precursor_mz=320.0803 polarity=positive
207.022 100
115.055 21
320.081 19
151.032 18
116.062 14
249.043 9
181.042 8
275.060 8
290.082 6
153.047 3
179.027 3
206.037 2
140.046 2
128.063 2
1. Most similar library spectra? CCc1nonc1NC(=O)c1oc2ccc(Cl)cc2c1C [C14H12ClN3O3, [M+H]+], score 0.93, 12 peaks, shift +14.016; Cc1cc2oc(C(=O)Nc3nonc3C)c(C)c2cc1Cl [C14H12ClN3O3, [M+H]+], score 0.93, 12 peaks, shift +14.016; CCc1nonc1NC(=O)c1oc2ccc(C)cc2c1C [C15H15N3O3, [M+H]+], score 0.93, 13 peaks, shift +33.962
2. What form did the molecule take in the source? [M+H]+
3. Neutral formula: C15H14ClN3O3
4. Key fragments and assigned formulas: 207.022 C11H8ClO2+, 181.042 C10H10ClO+, 153.047 C9H10Cl+, 151.032 C9H8Cl+, 116.062 C9H8+, 115.055 C9H7+
5. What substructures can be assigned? amide, benzene ring, furan, aryl chloride
6. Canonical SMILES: CCc1nonc1NC(=O)c1oc2cc(C)c(Cl)cc2c1C
7. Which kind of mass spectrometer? Bruker timsTOF Pro 2
8. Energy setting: stepped 20/40/60 eV
9. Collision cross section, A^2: 172.3
